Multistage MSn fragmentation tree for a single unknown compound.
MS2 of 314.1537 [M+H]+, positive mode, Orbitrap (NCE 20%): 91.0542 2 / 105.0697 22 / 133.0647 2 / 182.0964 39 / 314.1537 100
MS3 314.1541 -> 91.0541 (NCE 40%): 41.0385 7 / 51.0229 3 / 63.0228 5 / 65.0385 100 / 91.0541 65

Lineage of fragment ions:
C22H20NO+ -(C15H13NO)-> C7H7+
FORMULA: C22H19NO
SMILES: O=C(CCc1ccccc1)Nc1ccc2c(c1)Cc1ccccc1-2
NAME: N-(9H-fluoren-2-yl)-3-phenylpropanamide
